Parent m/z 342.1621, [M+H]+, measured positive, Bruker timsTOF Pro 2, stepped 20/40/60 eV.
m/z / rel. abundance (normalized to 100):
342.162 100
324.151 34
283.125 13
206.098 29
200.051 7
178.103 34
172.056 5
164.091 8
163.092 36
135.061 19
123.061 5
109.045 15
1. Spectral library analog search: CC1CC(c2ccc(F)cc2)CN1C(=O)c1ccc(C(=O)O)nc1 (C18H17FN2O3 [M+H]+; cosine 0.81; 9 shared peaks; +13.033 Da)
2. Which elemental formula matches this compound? C19H20FN3O2
3. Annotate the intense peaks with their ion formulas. 324.151 C19H19FN3O+; 206.098 C12H13FNO+; 178.103 C11H13FN+; 163.092 C11H12F+; 135.061 C9H8F+
4. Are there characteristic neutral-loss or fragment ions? 109.045 = fluorobenzyl
5. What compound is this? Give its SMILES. c1cc(C(=O)NC)ncc1C(=O)N1CCC(C)C1c1cccc(F)c1
